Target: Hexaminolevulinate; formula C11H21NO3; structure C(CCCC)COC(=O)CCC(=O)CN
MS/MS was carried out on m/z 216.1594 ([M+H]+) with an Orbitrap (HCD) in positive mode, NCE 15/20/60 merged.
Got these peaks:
Tall [> 30 %]: 86.0597 [C4H8NO+] 114.0546 [C5H8NO2+]. Medium [5–30 %]: 41.0385 [C3H5+] 43.0541 [C3H7+] 55.0176 [C3H3O+] 68.0491 [C4H6N+] 132.0653 [C5H10NO3+] 216.1596 [C11H22NO3+]. Short [≤ 5 %]: 69.0331 [C4H5O+] 72.0441 [C3H6NO+] 96.0440 [C5H6NO+] 115.0387 [C5H7O3+].
